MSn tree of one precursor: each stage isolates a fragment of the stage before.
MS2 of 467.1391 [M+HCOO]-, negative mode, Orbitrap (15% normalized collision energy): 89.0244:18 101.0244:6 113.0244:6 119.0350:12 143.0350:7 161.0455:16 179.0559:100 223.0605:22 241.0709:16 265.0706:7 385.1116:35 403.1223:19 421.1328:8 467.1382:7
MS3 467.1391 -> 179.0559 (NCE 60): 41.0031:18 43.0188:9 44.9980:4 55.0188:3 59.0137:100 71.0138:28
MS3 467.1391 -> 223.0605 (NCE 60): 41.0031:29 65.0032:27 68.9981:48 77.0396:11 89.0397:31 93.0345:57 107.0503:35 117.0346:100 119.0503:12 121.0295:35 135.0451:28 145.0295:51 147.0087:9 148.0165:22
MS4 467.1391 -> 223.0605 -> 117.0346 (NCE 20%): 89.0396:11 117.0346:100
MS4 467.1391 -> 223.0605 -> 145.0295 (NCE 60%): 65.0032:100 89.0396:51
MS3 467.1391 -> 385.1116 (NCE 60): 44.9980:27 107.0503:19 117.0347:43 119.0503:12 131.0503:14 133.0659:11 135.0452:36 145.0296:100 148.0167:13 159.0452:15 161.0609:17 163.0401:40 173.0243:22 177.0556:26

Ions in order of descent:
C18H27O14- -(C12H16O8)-> C6H11O6-
C18H27O14- -(C7H16O9)-> C11H11O5- -(C3H6O4)-> C8H5O-
C18H27O14- -(C7H16O9)-> C11H11O5- -(C2H6O3)-> C9H5O2-
C18H27O14- -(CH6O4)-> C17H21O10-
Formula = C17H26O12
Class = Lipids and lipid-like molecules > Prenol lipids > Terpene glycosides
Np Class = Terpenoids / Monoterpenoids / Iridoids monoterpenoids
Smiles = COC(=O)C1=COC(OC2OC(CO)C(O)C(O)C2O)C2C1(O)CC(O)C2(C)O
Name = Lamiide
Reported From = Phyla dulcis, Phlomis linearis and others
